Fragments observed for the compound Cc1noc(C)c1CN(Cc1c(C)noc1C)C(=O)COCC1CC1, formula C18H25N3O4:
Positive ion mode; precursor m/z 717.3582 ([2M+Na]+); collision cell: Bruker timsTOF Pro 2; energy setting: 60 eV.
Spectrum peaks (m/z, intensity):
strong (>30%): 370.1745
medium (5-30%): 110.0594 180.0740 258.1221
CCS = 267.2
